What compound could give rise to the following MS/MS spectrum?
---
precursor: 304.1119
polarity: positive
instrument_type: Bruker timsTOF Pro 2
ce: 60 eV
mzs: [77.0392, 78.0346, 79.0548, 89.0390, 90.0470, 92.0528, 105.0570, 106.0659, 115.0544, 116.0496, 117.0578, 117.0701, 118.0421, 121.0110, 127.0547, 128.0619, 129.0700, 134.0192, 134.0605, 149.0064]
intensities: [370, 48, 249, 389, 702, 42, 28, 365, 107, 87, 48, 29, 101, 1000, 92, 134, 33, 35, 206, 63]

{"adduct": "[M+H]+", "formula": "C15H17N3O2S", "smiles": "CC(SCc1cccc(C(N)=O)c1)c1nc(C2CC2)no1"}
